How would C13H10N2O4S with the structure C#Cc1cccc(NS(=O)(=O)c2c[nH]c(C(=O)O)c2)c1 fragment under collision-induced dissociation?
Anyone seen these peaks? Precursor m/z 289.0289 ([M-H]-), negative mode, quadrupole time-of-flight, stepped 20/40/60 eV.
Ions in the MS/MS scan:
81.022 (9)[C4H3NO-] 109.016 (2)[C5H3NO2-] 114.034 (17)[C8H4N-] 115.042 (60) 116.050 (17)[C8H6N-] 128.989 (21)[C4H3NO2S-] 141.046 (9) 179.005 (48)[C8H5NO2S-] 180.069 (4) 181.077 (36) 245.039 (100)[C12H9N2O2S-] 289.029 (26)[C13H9N2O4S-]
CCS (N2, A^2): 161.3
